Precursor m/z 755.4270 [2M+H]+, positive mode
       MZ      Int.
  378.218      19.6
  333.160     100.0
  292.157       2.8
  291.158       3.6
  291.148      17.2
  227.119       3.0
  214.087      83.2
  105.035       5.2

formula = C23H27N3O2
precursor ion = C46H55N6O4+
smiles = O=C(CCCc1ncc(-c2ccccc2)o1)Nc1cc(C)cc(CN(C)C)c1
instrument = Bruker timsTOF Pro 2
collision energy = 60 eV
ccs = 278.5
